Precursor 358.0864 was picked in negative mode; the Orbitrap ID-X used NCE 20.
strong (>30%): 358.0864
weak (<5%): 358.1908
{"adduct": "[M-H]-", "neutral_mass": "359.0940", "formula": "C17H17N3O4S"}
